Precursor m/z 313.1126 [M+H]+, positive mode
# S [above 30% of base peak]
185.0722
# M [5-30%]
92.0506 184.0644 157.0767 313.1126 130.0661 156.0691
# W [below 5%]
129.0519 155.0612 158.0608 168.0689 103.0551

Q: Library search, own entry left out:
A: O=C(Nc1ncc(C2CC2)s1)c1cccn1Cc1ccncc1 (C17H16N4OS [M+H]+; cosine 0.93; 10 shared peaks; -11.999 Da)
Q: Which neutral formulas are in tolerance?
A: C16H22ClO2P (+2.3 ppm), C13H14F6N2 (-2.5 ppm), C16H16N4OS (+2.7 ppm), C10H19Cl2FN6 (+6.7 ppm); 50 CHNOPSFCl formulas within 10 ppm
Q: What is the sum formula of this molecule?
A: C16H16N4OS
Q: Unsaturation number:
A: 11
Q: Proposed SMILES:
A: CCN(C(=O)c1cccn1Cc1ccncc1)c1nccs1
Q: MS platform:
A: Bruker timsTOF Pro 2
Q: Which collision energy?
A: stepped 20/40/60 eV
Q: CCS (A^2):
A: 171.6
